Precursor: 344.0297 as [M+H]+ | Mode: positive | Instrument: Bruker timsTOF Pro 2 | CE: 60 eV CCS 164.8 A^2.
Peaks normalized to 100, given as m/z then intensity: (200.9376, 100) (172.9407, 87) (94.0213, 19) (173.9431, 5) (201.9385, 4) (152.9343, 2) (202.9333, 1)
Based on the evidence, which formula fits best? C14H15BrFNO3. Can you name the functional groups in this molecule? carboxylic acid; amide; benzene ring; aryl fluoride; aryl bromide. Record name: 3-[1-(5-bromo-2-fluorophenyl)-N-cyclopropylformamido]-2-methylpropanoic acid. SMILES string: CC(CN(C(=O)c1cc(Br)ccc1F)C1CC1)C(=O)O.
